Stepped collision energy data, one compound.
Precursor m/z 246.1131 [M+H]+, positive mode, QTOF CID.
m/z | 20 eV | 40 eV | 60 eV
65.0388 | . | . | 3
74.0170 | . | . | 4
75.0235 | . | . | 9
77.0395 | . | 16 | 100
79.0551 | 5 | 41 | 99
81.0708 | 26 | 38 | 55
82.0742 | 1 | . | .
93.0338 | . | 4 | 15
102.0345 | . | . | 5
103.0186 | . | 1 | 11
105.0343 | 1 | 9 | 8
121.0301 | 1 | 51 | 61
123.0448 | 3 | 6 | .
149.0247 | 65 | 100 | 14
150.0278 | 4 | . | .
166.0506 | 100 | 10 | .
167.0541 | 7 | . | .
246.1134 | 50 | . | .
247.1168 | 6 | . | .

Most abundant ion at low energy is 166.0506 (C8H8NO3+); at high energy it is 77.0395 (C6H5+).
Which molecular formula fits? C14H15NO3
Elucidated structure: O=C(O)c1cccc(C(=O)NC2CC=CCC2)c1
Can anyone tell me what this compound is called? 3-[(cyclohex-3-en-1-yl)carbamoyl]benzoic acid
